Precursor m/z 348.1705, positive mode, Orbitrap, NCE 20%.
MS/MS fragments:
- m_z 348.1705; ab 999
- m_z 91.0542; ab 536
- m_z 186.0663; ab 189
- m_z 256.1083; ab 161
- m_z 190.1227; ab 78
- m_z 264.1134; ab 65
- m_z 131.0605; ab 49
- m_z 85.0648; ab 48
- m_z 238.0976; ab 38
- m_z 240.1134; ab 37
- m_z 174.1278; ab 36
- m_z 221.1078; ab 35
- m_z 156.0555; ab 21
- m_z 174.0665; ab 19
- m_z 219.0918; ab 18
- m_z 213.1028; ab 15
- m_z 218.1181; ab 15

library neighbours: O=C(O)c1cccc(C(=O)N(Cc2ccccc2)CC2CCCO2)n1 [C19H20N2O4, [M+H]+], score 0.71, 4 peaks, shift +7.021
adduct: [M+H]+
neutral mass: 347.1634
formula: C21H21N3O2
fragments: 256.1083 C14H14N3O2+; 186.0663 C10H8N3O+; 91.0542 C7H7+
diagnostic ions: 91.0542 = benzyl/tropylium
smiles: O=C(c1nccc2cccnc12)N(Cc1ccccc1)CC1CCCO1
